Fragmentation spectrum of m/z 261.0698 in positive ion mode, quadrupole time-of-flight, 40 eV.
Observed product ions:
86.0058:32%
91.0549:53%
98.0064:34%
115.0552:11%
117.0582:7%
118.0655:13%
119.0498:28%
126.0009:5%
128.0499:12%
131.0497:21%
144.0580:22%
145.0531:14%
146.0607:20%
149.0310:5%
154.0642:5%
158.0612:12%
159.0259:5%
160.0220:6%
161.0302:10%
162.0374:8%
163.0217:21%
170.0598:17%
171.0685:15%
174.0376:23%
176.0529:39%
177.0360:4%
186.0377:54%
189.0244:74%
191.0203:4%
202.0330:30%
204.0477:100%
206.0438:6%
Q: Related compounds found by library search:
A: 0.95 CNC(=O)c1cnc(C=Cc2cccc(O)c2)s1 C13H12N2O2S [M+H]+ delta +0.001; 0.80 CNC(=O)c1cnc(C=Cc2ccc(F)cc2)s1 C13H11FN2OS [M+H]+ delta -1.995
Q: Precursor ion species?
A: [M+H]+
Q: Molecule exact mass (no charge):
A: 260.0619
Q: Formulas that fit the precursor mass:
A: C13H12N2O2S (+2.2 ppm), C10H10F2N2O4 (+6.4 ppm), C9H18ClFO3S (-9.2 ppm); 36 CHNOPSFCl formulas within 10 ppm
Q: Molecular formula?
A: C13H12N2O2S
Q: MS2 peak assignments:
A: 204.0477 C11H10NOS+; 186.0377 C11H8NS+; 91.0549 C7H7+
Q: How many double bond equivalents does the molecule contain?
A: 9
Q: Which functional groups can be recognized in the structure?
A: amide, phenol, benzene ring, thiazole
Q: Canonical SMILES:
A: CNC(=O)c1cnc(C=Cc2ccc(O)cc2)s1
